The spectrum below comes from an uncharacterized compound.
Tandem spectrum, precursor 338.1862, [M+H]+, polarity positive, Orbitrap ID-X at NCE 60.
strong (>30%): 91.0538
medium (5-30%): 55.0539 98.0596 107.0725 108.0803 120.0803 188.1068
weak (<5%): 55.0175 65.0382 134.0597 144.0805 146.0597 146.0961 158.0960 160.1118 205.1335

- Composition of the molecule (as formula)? C20H23N3O2
- Compound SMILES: Cc1ccc(N2CC(CNC(=O)NCc3ccccc3)CC2=O)cc1
